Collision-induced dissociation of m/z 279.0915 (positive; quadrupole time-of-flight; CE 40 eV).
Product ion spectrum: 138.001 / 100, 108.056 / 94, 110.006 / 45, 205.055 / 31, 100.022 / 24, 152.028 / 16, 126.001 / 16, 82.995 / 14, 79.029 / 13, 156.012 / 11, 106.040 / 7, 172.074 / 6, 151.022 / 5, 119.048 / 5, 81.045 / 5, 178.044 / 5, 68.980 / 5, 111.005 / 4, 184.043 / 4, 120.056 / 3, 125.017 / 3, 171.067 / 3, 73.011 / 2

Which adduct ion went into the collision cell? [M+H]+. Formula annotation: C12H14N4O2S. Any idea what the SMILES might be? CCOC(=O)c1nc(CNc2cnccn2)sc1C. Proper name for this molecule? ethyl 5-methyl-2-{[(pyrazin-2-yl)amino]methyl}-1,3-thiazole-4-carboxylate.
